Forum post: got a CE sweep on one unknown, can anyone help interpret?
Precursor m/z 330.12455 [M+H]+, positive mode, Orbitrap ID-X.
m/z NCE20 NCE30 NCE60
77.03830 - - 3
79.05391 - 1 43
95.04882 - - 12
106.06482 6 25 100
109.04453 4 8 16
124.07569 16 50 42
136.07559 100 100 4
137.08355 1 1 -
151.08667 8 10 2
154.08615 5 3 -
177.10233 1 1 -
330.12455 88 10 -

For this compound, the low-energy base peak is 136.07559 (C8H10NO+) and the high-energy base peak is 106.06482 (C7H8N+).
{"fragments": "136.07559 C8H10NO+; 124.07569 C7H10NO+; 109.04453 C7H6F+; 106.06482 C7H8N+; 79.05391 C6H7+", "formula": "C17H16FN3O3", "smiles": "COc1ccc(C)nc1Cn1c(Cc2ccc(F)cc2)noc1=O"}
